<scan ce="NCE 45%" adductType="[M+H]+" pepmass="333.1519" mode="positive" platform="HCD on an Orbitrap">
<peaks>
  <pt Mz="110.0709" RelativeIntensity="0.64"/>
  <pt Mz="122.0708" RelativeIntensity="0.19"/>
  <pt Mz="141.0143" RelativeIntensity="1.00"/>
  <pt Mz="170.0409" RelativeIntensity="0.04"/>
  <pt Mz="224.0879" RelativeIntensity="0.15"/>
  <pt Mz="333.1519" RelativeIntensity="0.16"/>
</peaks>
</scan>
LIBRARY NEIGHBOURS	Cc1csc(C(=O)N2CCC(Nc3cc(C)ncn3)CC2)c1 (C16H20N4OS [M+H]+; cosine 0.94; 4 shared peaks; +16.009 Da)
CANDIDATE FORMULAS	C17H18F2N4O (-0.7 ppm), C14H25ClN4OS (+2.6 ppm), C20H17FN4 (+2.7 ppm), C19H22ClFN2 (-2.8 ppm), C16H22F2O5 (+3.3 ppm); 28 CHNOPSFCl formulas within 5 ppm
FORMULA	C17H18F2N4O
FRAGMENTS	224.0879 C12H12F2NO+, 170.0409 C8H6F2NO+, 141.0143 C7H3F2O+, 122.0708 C6H8N3+, 110.0709 C5H8N3+
SMILES	Cc1cc(NC2CCN(C(=O)c3c(F)cccc3F)CC2)ncn1
